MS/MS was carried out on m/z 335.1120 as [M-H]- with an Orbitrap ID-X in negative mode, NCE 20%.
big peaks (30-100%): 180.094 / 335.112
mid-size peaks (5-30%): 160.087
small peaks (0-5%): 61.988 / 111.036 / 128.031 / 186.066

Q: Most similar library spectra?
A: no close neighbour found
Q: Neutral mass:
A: 336.1198
Q: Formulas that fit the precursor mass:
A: C16H15F3N4O (-1.5 ppm), C11H21N4O6P (-1.8 ppm), C15H22F2O4S (-4.2 ppm), C13H25ClN4S2 (-4.9 ppm); 36 CHNOPSFCl formulas within 5 ppm
Q: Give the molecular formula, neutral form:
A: C16H15F3N4O
Q: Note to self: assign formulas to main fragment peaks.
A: 180.094 C9H11FN3-, 160.087 C9H10N3-, 111.036 C5H4FN2-
Q: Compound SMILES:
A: O=C(Nc1cc(F)cc(F)c1)N1CCN(c2ncccc2F)CC1
